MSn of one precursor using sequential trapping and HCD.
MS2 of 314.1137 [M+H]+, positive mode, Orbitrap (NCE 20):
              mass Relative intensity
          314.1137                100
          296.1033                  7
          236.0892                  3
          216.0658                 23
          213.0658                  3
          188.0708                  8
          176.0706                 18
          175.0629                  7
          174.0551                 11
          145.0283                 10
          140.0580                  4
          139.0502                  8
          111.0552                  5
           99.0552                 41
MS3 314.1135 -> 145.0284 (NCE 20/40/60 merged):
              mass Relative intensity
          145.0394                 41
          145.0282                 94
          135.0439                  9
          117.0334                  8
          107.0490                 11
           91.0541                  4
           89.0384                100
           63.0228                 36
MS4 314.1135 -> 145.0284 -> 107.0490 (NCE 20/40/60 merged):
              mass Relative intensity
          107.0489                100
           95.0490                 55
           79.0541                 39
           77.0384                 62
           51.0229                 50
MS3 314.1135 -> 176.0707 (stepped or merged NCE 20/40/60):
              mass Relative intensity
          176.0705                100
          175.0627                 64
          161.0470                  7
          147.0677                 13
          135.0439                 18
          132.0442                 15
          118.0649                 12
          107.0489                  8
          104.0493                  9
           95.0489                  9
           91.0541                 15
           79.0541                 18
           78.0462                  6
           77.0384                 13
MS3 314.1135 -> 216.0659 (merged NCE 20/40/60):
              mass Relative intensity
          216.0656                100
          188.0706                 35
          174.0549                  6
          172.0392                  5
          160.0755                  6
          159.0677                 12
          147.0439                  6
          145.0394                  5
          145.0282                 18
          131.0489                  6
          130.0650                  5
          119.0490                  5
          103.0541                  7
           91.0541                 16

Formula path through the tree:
C16H16N3O4+ -(C7H11N3O2)-> C9H5O2+
C16H16N3O4+ -(C6H6N2O2)-> C10H10NO2+
C16H16N3O4+ -(C4H6N2O)-> C12H10NO3+
1. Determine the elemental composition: C16H15N3O4
2. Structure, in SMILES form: Cc1cc(NC(=O)COc2cccc3c(=O)n(C)ccc23)no1
